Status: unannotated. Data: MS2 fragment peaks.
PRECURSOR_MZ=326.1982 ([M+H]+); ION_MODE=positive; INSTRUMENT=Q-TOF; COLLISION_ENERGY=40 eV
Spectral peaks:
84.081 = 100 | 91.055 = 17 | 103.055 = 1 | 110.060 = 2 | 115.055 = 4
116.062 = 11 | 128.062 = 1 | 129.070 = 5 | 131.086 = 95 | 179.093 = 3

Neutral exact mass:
325.1903
Precursor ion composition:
C18H24N5O+
Fragment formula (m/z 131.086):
C10H11+
Deduce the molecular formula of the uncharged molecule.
C18H23N5O
Q: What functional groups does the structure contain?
urea, benzene ring, piperidine
Structure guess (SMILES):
O=C(NCc1ccc(C2CC2)cc1)N1CCCC(n2cncn2)C1
